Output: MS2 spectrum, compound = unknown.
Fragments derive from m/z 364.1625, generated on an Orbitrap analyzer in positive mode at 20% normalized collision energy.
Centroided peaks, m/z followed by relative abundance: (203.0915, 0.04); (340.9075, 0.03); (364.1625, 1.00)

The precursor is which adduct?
[M+Na]+
Elemental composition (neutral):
C19H23N3O3
Which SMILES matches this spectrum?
c1cc(OCC(=O)N2CCC(Oc3ncccn3)C2)ccc1C(C)C
